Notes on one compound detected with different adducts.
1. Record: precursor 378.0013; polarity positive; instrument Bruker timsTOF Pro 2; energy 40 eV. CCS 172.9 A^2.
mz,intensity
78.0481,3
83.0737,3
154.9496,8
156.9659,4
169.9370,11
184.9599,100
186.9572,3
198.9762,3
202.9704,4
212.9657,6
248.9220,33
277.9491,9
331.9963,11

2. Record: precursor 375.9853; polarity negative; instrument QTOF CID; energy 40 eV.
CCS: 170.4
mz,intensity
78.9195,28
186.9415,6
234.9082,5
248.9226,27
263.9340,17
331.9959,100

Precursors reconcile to 376.9940 from 378.0013 as [M+H]+; 376.9926 from 375.9853 as [M-H]-.
- Candidate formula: C13H16BrNO5S
- Assign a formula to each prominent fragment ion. from the [M-H]- precursor, 331.9959 C12H15BrNO3S-, 263.9340 C7H7BrNO3S-, 248.9226 C7H6BrO3S-, 234.9082 C6H4BrO3S-, 78.9195 Br-
- Structure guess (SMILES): c1c(Br)cc(S(=O)(=O)N2CCCC(C(=O)O)C2)cc1OC
